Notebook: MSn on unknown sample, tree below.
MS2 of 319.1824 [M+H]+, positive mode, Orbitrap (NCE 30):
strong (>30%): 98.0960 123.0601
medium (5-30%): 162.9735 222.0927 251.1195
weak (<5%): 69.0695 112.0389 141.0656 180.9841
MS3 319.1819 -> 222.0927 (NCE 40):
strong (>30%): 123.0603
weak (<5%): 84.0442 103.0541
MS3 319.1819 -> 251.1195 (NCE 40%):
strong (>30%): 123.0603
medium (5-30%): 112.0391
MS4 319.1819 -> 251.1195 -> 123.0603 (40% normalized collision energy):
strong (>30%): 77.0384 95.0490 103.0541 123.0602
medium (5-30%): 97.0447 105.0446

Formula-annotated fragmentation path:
C18H24FN2O2+ -(C6H11N)-> C12H13FNO2+
C18H24FN2O2+ -(C5H8)-> C13H16FN2O2+ -(C5H8N2O2)-> C8H8F+
Formula	C18H23FN2O2
Smiles	C1(N2CC(C(=O)NCc3c(C)cccc3F)CC2=O)CCCC1
